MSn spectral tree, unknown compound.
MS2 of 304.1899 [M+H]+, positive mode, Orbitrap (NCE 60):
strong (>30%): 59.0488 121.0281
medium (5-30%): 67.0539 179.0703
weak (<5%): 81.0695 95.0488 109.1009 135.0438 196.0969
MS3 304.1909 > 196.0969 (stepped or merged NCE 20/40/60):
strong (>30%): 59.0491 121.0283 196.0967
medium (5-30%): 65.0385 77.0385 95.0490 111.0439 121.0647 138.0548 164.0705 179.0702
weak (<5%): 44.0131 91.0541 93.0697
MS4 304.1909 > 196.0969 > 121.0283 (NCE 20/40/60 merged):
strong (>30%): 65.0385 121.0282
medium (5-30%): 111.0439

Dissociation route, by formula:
C18H26NO3+ -(C8H12)-> C10H14NO3+ -(C3H9NO)-> C7H5O2+
{"formula": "C18H25NO3", "smiles": "COCCOc1ccc(C(=O)NCCC2=CCCCC2)cc1"}
